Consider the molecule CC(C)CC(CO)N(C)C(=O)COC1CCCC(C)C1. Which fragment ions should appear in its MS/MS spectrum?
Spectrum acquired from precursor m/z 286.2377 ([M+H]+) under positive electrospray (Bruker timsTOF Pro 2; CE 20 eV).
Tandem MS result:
x 90.0555; intensity 0.15
x 97.1020; intensity 0.05
x 114.1281; intensity 0.03
x 172.1339; intensity 0.04
x 190.1446; intensity 1.00
x 286.2382; intensity 0.06
